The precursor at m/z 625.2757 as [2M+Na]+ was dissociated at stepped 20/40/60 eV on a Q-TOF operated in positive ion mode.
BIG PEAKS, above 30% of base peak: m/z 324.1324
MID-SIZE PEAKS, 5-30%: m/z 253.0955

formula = C16H19N3O3
smiles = Cc1cc(C)cc(-n2nc(C(=O)OC(C)C(N)=O)cc2C)c1
